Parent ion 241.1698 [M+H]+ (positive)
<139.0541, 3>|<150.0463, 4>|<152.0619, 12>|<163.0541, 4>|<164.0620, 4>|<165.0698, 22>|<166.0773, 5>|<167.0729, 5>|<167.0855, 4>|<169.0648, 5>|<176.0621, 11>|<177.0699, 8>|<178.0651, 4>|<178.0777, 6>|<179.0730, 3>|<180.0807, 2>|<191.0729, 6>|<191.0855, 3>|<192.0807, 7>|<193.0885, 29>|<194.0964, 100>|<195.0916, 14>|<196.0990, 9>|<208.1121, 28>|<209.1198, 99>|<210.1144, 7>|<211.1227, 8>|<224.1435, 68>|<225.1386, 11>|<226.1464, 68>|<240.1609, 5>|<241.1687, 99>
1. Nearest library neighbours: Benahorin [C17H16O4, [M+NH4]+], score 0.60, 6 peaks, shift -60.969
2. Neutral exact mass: 240.1626
3. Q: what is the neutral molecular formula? C16H20N2
4. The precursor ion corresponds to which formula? C16H21N2+
5. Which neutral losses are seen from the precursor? CH3 (a methyl radical) to 226.1464, H3N (ammonia) to 224.1435
6. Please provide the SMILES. Cc1cc(-c2cc(C)c(N)c(C)c2)cc(C)c1N
7. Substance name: 3,3',5,5'-Tetramethylbenzidine
8. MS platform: Orbitrap ID-X, MSn scans merged into one pseudo-MS2
9. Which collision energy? NCE 20/40/45/60 merged
